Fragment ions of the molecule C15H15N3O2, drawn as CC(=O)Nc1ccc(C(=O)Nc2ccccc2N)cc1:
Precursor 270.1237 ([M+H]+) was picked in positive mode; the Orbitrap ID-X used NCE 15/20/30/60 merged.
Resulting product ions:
  65.0384|3
  92.0493|12 C6H6N+
  110.0599|3
  120.0443|87 C7H6NO+
  121.0283|10
  162.0551|100 C9H8NO2+
